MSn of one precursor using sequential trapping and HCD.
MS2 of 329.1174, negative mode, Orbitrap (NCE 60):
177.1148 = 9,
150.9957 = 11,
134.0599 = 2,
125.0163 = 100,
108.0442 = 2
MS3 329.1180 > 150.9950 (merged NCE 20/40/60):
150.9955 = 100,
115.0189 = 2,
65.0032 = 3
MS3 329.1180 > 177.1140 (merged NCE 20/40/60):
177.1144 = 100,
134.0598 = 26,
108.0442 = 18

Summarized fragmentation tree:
C17H18ClN4O- -(C9H14N4)-> C8H4ClO-
C17H18ClN4O- -(C8H5ClO)-> C9H13N4-
Which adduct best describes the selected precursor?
[M-H]-
State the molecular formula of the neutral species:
C17H19ClN4O
Which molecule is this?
2-(4-CHLOROPHENYL)-N-[2-(PIPERIDIN-1-YL)PYRIMIDIN-5-YL]ACETAMIDE
Deduced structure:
O=C(Cc1ccc(Cl)cc1)Nc1cnc(N2CCCCC2)nc1
